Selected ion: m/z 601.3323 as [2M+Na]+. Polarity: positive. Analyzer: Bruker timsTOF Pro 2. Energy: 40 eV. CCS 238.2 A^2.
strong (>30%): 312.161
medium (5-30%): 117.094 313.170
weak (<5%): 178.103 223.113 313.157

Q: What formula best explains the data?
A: C15H20FN5
Q: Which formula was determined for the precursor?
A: C30H40F2N10Na+
Q: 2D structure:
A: CCCn1nnnc1CN(Cc1ccc(F)cc1)C1CC1
